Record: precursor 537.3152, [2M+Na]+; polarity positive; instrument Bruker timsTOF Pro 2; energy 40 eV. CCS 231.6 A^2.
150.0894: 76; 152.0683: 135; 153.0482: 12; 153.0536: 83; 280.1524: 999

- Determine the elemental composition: C13H23NO4
- Annotate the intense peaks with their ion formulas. 280.1524 C13H23NNaO4+, 153.0536 C8H9O3+, 152.0683 C6H11NNaO2+
- Give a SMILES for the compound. CC(C)(NC(=O)COCC1CC1)C(C)(C)C(=O)O
